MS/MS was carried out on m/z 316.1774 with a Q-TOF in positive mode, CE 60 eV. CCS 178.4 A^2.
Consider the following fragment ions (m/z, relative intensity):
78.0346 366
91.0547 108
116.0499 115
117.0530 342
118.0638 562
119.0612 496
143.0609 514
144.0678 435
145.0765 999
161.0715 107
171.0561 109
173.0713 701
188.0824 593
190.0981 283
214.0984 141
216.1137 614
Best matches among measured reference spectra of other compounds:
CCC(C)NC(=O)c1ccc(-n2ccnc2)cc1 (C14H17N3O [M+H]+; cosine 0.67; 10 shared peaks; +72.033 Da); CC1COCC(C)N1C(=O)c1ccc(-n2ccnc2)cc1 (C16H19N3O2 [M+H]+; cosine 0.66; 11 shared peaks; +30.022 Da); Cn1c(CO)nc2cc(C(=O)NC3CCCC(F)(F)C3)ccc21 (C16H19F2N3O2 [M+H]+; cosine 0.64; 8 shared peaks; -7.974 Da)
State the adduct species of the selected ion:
[M+H]+
Which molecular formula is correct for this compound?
C16H21N5O2
Proposed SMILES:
CCNC(=O)c1ccc(N2CC(OC)CC2c2ncc[nH]2)nc1
